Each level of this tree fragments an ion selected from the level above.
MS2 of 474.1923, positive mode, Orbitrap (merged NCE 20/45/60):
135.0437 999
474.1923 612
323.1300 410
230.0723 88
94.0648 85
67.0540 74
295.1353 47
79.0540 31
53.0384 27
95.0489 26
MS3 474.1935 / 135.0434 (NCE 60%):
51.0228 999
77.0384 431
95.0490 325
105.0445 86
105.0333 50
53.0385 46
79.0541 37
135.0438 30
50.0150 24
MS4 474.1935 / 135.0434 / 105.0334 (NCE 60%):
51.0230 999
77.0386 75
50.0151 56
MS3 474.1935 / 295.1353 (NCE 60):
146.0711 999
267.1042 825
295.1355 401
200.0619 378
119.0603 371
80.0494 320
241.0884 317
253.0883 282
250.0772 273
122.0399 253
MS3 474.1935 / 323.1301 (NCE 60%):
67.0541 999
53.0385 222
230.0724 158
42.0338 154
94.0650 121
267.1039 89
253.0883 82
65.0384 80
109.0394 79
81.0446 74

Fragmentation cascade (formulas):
C26H25FN5O3+, minus C18H18FN5O gives C8H7O2+, minus CH2O gives C7H5O+
C26H25FN5O3+, minus C9H9NO3 gives C17H16FN4+
C26H25FN5O3+, minus C8H9NO2 gives C18H16FN4O+
Q: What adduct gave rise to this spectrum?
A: [M+H]+
Q: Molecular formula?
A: C26H24FN5O3
Q: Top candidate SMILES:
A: O=C(NCc1ccc2c(c1)OCO2)C1CCCN(c2nccn3nc(-c4ccc(F)cc4)cc23)C1
Q: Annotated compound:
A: N-[(2H-1,3-BENZODIOXOL-5-YL)METHYL]-1-[2-(4-FLUOROPHENYL)PYRAZOLO[1,5-A]PYRAZIN-4-YL]PIPERIDINE-3-CARBOXAMIDE
